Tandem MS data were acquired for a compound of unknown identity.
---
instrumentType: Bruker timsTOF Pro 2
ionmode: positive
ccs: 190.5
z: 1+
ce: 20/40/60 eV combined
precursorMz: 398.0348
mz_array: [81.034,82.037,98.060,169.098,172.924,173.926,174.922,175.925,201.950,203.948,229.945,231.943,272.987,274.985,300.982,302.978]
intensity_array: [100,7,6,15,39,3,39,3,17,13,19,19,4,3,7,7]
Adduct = [M+H]+
Formula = C15H16BrN3O5
Groups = amide, furan, aryl bromide
Smiles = CC(NC(=O)CNC(=O)c1ccc(Br)o1)C(=O)NCc1ccco1
